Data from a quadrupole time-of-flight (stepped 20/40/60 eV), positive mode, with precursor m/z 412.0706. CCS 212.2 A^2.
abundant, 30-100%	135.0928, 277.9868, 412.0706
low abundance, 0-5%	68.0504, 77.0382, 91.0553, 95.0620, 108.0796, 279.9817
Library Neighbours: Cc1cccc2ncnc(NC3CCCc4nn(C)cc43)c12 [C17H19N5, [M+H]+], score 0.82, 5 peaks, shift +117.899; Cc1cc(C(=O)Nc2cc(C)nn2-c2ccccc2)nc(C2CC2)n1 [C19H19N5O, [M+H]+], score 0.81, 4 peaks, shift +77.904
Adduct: [M+Na]+
Formula: C18H17Cl2N5O
Precursor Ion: C18H17Cl2N5NaO+
Fragments: 277.9868 C10H7Cl2N3NaO+
Groups: benzene ring, pyrazole, aryl chloride
Smiles: c1(=O)c(Cl)c(NC2CCCc3c2cnn3C)cnn1-c1ccc(Cl)cc1
